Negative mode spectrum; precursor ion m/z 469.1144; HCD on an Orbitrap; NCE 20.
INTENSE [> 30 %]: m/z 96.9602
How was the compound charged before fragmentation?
[M+Cl]-
Identify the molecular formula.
C20H26N4O3S2
What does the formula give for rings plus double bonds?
10
